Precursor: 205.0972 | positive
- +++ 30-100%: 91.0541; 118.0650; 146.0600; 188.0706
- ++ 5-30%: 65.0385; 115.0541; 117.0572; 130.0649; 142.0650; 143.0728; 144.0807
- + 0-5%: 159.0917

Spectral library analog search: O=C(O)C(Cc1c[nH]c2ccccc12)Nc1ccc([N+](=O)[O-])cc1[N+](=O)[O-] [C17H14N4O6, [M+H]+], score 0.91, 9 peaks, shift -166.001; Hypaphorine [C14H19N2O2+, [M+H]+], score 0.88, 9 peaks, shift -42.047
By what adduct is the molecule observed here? [M+H]+
Q: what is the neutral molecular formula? C11H12N2O2
Top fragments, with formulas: 188.0706 C11H10NO2+; 144.0807 C10H10N+; 143.0728 C10H9N+; 142.0650 C10H8N+; 130.0649 C9H8N+; 118.0650 C8H8N+; 117.0572 C8H7N+; 115.0541 C9H7+
Name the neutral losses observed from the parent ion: H3N (ammonia) to 188.0706; C2H5NO2 (glycine) to 130.0649
Diagnostic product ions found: 159.0917 = tryptophan immonium, 130.0649 = indolylmethyl (quinolinium)
To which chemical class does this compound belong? Indolyl carboxylic acids and derivatives
Can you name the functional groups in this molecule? carboxylic acid; primary amine; benzene ring; indole
Compound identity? D-Tryptophan
Output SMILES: O=C(O)C(N)Cc1c[nH]c2ccccc12
What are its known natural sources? Atractylodes lancea, Solanum lycopersicum, among others
Which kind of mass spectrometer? Orbitrap ID-X, MSn scans merged into one pseudo-MS2
Energy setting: merged NCE 15/20/40/60
